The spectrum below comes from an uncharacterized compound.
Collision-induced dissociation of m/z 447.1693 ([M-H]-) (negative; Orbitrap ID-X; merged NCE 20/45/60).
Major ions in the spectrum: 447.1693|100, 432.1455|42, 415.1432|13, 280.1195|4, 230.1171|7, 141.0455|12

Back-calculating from [M-H]-, 447.1693 + 1.0073 yields a neutral mass of 448.1766 Da.
Accurate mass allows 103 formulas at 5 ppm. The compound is C24H25ClN6O (-2.8 ppm, 15 rings plus double bonds).
Fragments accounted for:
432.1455 C23H21ClN6O-, loss of a methyl radical (CH3)
415.1432 C23H20ClN6-, loss of methanol (CH4O)
280.1195 C15H14N5O-, loss of C9H10ClN
Verdict: c1cc(Nc2ncc(Cl)c(-c3c[nH]c4ccccc34)n2)c(OC)cc1N1CCC(N)CC1 (formula C24H25ClN6O).
Ontology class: Piperidines / Phenylpiperidines
